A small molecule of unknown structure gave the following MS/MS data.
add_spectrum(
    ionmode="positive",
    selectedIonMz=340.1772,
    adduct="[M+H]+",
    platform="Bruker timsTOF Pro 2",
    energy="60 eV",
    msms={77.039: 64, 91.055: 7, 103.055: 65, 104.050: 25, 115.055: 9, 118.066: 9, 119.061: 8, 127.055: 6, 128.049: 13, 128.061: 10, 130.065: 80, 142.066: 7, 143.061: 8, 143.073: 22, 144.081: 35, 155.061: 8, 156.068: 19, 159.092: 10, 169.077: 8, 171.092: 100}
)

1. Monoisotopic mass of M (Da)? 339.1695
2. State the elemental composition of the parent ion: C18H22N5O2+
3. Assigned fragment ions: 171.092 C11H11N2+, 156.068 C10H8N2+, 77.039 C6H5+
4. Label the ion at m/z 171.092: C11H11N2+
5. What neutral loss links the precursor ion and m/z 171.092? C7H11N3O2
6. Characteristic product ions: 77.039 = phenyl
7. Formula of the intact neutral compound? C18H21N5O2
8. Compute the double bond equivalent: 11
9. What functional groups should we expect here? tertiary amine; benzene ring; morpholine; pyrazole
10. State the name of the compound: 3-(3-methyl-1,2,4-oxadiazol-5-yl)-4-[(3-methyl-1-phenyl-1H-pyrazol-4-yl)methyl]morpholine
11. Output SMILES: Cc1noc(C2COCCN2Cc2cn(-c3ccccc3)nc2C)n1
